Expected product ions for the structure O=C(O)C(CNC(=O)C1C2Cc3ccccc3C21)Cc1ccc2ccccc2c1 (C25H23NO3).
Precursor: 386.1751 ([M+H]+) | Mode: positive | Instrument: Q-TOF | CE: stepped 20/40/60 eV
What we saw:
[
productMz 127.0547; h 138; annotation C10H7+
productMz 128.0625; h 395; annotation C10H8+
productMz 129.0704; h 1000; annotation C10H9+
productMz 157.0655; h 823; annotation C11H9O+
productMz 174.0921; h 138; annotation C11H12NO+
productMz 183.0812; h 319; annotation C13H11O+
productMz 195.0811; h 357; annotation C14H11O+
productMz 212.1078; h 213; annotation C14H14NO+
]
CCS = 188.4
